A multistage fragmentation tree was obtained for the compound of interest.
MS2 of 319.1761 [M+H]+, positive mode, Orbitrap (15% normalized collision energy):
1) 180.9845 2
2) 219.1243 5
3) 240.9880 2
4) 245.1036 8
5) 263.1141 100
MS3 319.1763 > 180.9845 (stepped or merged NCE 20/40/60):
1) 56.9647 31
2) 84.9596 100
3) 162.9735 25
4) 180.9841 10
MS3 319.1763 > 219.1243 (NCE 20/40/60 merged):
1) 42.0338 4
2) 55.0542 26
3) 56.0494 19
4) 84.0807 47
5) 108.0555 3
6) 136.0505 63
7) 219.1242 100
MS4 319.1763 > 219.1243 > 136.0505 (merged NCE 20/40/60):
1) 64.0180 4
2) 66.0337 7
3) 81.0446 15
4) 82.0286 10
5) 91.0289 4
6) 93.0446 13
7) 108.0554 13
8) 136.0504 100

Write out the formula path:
C16H23N4O3+ -(C5H8O2)-> C11H15N4O+ -(C5H9N)-> C6H6N3O+
Deduce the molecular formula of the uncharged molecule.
C16H22N4O3
Structure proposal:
CC(C)(C)OC(=O)N1CCC(n2c(=O)[nH]c3ncccc32)CC1
